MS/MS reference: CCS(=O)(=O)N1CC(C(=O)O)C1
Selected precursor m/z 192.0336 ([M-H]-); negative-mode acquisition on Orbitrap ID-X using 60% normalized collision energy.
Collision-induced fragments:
120.0123	4	C3H6NO2S-
64.9697	21	HO2S-
63.9619	100	O2S-
41.0028	17	C2HO-
